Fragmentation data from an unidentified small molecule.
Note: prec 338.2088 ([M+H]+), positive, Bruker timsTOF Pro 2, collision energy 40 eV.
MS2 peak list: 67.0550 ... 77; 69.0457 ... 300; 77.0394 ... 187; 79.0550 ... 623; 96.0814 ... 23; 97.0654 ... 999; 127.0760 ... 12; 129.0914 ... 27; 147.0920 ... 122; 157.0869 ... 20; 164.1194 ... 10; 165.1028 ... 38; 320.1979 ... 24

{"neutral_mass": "337.2002", "precursor_ion": "C17H28N3O4+", "fragments": "165.1028 C9H13N2O+, 147.0920 C9H11N2+, 97.0654 C6H9O+, 79.0550 C6H7+, 77.0394 C6H5+, 69.0457 C3H5N2+, 67.0550 C5H7+", "formula": "C17H27N3O4", "rdbe": "6", "groups": "amide, alcohol, methoxy, pyrazole", "smiles": "COCC1(C(=O)NC2CC(Cn3cccn3)CC2O)CCOCC1"}
